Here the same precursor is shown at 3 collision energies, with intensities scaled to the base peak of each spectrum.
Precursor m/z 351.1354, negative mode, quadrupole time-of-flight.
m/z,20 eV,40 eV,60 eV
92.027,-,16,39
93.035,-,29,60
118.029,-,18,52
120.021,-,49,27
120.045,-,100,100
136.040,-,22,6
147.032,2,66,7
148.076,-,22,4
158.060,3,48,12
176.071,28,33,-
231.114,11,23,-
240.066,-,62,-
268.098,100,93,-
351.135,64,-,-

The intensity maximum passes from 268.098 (C16H14NO3-) at low energy to 120.045 (C7H6NO-) at high energy.
adduct	[M-H]-
formula	C20H20N2O4
smiles	O=C(CN1C(=O)CCOc2ccccc21)NC1CCOc2ccccc21
